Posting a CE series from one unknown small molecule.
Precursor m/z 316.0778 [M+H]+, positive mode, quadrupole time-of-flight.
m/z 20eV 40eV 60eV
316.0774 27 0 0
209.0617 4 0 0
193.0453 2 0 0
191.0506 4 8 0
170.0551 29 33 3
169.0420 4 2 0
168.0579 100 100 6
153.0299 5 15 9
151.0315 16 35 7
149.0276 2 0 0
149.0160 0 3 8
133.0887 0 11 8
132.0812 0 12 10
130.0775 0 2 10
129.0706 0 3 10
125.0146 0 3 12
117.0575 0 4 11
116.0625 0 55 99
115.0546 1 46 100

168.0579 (C9H11ClN+) rules the low-energy spectrum, and 115.0546 (C9H7+) rules the high-energy one.
Assigned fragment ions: 168.0579 C9H11ClN+, 151.0315 C9H8Cl+, 133.0887 C9H11N+, 132.0812 C9H10N+, 125.0146 C7H6Cl+, 117.0575 C8H7N+, 116.0625 C9H8+, 115.0546 C9H7+. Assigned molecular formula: C14H18ClNO3S. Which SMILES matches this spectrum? CCCS(=O)(=O)CC(=O)NC1CC1c1cccc(Cl)c1. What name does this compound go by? N-[2-(3-chlorophenyl)cyclopropyl]-2-(propane-1-sulfonyl)acetamide.
